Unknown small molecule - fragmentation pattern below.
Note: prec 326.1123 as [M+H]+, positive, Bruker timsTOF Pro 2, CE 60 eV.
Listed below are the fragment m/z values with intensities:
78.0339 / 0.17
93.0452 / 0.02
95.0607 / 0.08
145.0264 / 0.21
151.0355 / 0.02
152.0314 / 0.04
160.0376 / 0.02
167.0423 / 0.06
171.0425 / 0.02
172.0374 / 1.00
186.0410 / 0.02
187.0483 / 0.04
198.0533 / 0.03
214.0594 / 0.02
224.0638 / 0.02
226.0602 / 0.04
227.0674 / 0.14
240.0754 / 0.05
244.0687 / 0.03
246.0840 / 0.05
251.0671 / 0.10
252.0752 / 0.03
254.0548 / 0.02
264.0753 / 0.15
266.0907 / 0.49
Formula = C15H14F3N3O2
Smiles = c12nnc(-c3cccc(C(F)(F)F)c3)n1CCC(C(=O)OC)C2
